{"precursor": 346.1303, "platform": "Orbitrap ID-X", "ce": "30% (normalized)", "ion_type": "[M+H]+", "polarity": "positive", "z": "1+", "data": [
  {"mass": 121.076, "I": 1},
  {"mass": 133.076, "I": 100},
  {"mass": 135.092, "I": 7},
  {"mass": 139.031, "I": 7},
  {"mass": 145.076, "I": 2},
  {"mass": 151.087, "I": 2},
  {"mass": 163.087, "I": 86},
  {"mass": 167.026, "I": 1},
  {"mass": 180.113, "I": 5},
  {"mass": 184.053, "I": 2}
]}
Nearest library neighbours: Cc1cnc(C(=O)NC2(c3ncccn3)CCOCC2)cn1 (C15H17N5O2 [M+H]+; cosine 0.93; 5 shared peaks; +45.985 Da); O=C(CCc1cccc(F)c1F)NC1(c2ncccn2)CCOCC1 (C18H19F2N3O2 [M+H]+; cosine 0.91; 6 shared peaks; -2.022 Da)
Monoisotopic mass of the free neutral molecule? 345.1244
Which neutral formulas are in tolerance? C16H24FNO2S2 (-0.7 ppm), C10H17FN9O2P (+1.0 ppm), C17H20N3O3P (-3.5 ppm), C18H20ClN3O2 (-4.0 ppm), C10H21ClFN5O5 (+4.3 ppm); 34 CHNOPSFCl formulas within 5 ppm
Based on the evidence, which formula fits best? C18H20ClN3O2
Looking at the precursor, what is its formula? C18H21ClN3O2+
Neutral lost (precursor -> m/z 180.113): C9H7ClO
Present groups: amide; benzene ring; pyrimidine; aryl chloride
Compound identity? 3-(3-chlorophenyl)-N-[4-(pyrimidin-2-yl)oxan-4-yl]propanamide
Structure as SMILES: O=C(CCc1cccc(Cl)c1)NC1(c2ncccn2)CCOCC1
